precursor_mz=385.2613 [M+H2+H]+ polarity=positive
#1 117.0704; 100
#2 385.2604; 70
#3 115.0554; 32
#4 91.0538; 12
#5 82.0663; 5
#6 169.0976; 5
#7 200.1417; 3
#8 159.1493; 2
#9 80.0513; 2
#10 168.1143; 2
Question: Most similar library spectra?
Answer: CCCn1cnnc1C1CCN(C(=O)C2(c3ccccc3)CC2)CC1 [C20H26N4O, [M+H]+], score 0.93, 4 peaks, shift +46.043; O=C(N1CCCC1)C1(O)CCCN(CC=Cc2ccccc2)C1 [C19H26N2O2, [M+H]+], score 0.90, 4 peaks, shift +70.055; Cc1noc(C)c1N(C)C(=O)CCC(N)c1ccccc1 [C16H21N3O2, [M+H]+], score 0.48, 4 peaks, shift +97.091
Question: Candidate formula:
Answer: C22H30N4O2
Question: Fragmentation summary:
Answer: 169.0976 C8H13N2O2+; 117.0704 C9H9+; 115.0554 C9H7+; 91.0538 C7H7+; 82.0663 C5H8N+
Question: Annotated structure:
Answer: CC(=O)N1CCC2C(C1)NC(=O)N2C1CCN(CC=Cc2ccccc2)CC1
Question: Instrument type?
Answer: Bruker timsTOF Pro 2
Question: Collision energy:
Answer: stepped 20/40/60 eV
Question: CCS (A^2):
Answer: 199.2
